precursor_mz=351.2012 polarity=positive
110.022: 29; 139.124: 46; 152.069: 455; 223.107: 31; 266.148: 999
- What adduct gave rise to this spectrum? [M+H]+
- Elemental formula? C15H25F3N4O2
- Which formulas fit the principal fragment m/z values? 266.148 C11H19F3N3O+, 223.107 C9H14F3N2O+, 152.069 C6H9F3N+, 139.124 C8H15N2+
- Substructures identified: lactam; tertiary amine; urea; piperazine; trifluoromethyl
- Elucidated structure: CC(C)NC(=O)N1CCN(C2CCCN(CC(F)(F)F)C2=O)CC1
- Which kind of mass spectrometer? Bruker timsTOF Pro 2
- Which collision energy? 20/40/60 eV combined
- Collision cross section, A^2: 182.7
